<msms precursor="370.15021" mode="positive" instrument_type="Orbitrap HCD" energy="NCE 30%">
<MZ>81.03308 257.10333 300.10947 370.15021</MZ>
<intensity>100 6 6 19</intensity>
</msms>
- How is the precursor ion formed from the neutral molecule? [M+H]+
- Assign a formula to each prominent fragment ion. 300.10947 C14H14N5O3+; 81.03308 C5H5O+
- Give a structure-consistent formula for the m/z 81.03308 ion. C5H5O+
- Provide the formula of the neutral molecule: C18H19N5O4
- RDBE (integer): 12
- Present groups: ketone; furan; imidazole; pyrimidine
- Inferred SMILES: CC(=O)C(C)n1c(=O)c2c(nc3n(Cc4ccco4)c(C)cn23)n(C)c1=O
